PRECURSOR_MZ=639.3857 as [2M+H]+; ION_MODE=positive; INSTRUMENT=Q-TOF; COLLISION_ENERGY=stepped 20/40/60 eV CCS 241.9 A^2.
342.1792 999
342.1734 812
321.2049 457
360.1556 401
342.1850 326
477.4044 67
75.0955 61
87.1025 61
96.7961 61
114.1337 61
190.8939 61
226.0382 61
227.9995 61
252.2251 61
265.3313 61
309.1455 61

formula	C17H25N3O3
precursor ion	C34H51N6O6+
groups	amide, lactam, methoxy, pyridine
smiles	CCc1cnccc1CNC(=O)CN1CCCCC(OC)C1=O
